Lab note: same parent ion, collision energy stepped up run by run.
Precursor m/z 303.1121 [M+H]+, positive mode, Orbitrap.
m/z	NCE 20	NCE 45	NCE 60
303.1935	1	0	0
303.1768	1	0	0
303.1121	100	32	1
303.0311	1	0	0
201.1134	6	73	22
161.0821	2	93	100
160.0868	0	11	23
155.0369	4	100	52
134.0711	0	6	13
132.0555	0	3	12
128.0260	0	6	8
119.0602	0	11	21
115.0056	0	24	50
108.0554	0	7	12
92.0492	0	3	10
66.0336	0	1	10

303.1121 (C14H16ClN6+) is most intense at low collision energy but is overtaken by 161.0821 (C8H9N4+) at high collision energy.
Question: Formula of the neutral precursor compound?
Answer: C14H15ClN6
Question: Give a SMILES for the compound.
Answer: Cc1cc(N2CC(Cn3cc(Cl)cn3)C2)n2nccc2n1
Question: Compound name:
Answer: 4-chloro-1-[(1-{5-methylpyrazolo[1,5-a]pyrimidin-7-yl}azetidin-3-yl)methyl]-1H-pyrazole
